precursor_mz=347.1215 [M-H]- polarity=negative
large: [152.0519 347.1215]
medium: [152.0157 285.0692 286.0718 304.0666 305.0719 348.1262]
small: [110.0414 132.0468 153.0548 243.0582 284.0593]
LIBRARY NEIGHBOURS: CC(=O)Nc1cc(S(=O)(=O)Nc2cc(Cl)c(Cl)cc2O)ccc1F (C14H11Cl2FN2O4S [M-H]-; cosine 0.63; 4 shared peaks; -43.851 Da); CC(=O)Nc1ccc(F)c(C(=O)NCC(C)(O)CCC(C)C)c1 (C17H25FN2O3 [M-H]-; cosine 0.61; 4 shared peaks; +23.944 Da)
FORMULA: C18H18F2N2O3
FRAGMENTS: 304.0666 C15H10F2N2O3-, 285.0692 C15H10FN2O3-, 152.0519 C8H7FNO-
GROUPS: amide, benzene ring, aryl fluoride
SMILES: c1(F)ccc(OC(C)C)c(NC(=O)c2cc(NC(C)=O)ccc2F)c1
INSTRUMENT: Bruker timsTOF Pro 2
COLLISION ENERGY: 20 eV
CCS: 182.6
